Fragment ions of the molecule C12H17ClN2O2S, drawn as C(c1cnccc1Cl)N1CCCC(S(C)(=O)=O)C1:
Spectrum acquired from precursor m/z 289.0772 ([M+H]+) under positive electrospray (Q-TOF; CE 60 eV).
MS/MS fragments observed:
126.011:999 99.000:577 93.058:458 90.034:449 96.081:440 92.050:338 91.042:251 72.985:243 128.026:189 114.011:140 82.066:72 80.050:48 173.108:47 68.050:41 65.039:38 145.077:37 81.058:26 117.058:22 79.042:21 131.061:21
